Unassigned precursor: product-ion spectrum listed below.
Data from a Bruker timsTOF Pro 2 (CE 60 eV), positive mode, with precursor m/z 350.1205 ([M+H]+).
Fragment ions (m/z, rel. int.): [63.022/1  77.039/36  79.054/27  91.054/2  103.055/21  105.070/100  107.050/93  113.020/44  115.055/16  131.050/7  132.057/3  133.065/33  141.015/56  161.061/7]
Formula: C18H17F2NO4
Smiles: COC(=O)C(CNC(=O)c1ccc(F)c(F)c1)Cc1ccc(O)cc1
Name: methyl 3-[(3,4-difluorophenyl)formamido]-2-[(4-hydroxyphenyl)methyl]propanoate
